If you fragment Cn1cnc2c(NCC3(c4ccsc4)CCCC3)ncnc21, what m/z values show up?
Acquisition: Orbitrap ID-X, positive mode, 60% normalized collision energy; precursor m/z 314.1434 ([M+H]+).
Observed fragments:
dominant (over 30%): 97.010 [C5H5S+] 150.077 [C6H8N5+] 162.077 [C7H8N5+]
intermediate (5 to 30%): 81.070 [C6H9+] 133.051 [C6H5N4+] 135.066 [C6H7N4+]
minor (up to 5%): 108.055
